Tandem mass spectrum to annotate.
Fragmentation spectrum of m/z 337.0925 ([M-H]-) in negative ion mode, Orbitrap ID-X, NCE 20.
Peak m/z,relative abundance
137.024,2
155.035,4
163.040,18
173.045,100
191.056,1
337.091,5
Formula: C16H18O8
Smiles: O=C(C=Cc1ccc(O)cc1)OC1C(O)CC(O)(C(=O)O)CC1O
Name: 4-p-Coumaroylquinic acid
Reported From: Malus pumila, Malus domestica and 1 more
